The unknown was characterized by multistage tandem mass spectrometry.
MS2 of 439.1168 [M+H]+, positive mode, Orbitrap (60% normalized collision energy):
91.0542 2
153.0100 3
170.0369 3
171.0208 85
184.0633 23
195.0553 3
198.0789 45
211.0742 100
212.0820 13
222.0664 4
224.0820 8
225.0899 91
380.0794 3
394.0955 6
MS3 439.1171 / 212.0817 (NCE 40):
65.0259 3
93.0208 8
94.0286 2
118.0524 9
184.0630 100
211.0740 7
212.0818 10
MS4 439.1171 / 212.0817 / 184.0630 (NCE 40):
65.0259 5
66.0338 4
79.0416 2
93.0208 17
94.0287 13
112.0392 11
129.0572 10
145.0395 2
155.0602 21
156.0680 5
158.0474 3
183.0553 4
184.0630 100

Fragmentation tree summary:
C22H20ClN4O4+, minus C10H10ClNO3 gives C12H10N3O+, minus CH2N gives C11H8N2O+
formula	C22H19ClN4O4
smiles	COc1cc(CNc2cccc(-c3nc4ncccc4o3)c2)cc(Cl)c1OCC(N)=O
name	2-{2-chloro-6-methoxy-4-[(3-[1,3]oxazolo[4,5-b]pyridin-2-ylanilino)methyl]phenoxy}acetamide
